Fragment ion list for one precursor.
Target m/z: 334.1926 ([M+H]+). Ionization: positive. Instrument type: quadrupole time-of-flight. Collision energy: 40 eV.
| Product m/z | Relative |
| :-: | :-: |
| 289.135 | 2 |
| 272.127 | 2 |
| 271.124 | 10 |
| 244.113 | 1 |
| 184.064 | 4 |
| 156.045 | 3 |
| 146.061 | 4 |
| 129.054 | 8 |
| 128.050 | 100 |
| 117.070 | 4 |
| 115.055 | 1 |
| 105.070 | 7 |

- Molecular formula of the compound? C21H23N3O
- Proposed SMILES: Cc1ccc(C(CNC(=O)c2nccc3ccccc23)N(C)C)cc1
